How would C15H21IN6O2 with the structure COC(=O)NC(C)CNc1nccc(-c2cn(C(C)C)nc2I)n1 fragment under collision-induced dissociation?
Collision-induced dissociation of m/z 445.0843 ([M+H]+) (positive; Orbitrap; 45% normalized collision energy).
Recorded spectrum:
445.0837 ... 4; 413.0580 ... 25; 371.0111 ... 29; 370.0522 ... 39; 330.0211 ... 13; 328.0054 ... 100; 287.9742 ... 8; 228.1244 ... 7; 200.0929 ... 4; 186.0776 ... 8; 116.0704 ... 28; 72.0806 ... 11
